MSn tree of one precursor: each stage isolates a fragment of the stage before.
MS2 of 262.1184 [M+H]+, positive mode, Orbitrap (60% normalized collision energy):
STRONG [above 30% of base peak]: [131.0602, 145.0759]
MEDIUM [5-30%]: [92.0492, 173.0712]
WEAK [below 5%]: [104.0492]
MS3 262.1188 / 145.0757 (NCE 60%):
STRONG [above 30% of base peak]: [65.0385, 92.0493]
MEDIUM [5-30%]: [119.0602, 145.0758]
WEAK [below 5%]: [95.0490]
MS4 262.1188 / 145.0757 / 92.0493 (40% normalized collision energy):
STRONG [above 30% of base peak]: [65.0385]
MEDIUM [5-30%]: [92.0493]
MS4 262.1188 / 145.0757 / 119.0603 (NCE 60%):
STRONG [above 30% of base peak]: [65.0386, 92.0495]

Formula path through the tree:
C13H16N3O3+, minus C4H7NO3 gives C9H9N2+, minus C3H3N gives C6H6N+
C13H16N3O3+, minus C4H7NO3 gives C9H9N2+, minus C2H2 gives C7H7N2+
formula	C13H15N3O3
smiles	O=C(CCc1nc2ccccc2[nH]1)NC(C)C(=O)O
